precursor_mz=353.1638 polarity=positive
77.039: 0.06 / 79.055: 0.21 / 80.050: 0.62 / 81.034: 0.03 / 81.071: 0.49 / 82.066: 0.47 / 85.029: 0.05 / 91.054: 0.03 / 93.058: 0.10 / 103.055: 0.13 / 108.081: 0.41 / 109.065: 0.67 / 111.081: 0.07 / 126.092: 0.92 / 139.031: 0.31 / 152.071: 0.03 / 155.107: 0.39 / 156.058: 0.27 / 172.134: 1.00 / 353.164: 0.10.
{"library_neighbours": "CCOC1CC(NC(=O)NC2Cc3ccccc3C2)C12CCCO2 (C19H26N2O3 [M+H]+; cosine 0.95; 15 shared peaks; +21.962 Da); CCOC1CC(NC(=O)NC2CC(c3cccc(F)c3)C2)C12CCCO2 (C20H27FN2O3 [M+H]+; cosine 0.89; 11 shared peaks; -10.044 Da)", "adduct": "[M+H]+", "formula": "C18H25ClN2O3", "smiles": "CCOC1CC(NC(=O)NCCc2cccc(Cl)c2)C12CCCO2", "name": "1-[2-(3-chlorophenyl)ethyl]-3-{3-ethoxy-5-oxaspiro[3.4]octan-1-yl}urea", "instrument": "Bruker timsTOF Pro 2", "collision_energy": "20/40/60 eV combined", "ccs": "178.8"}
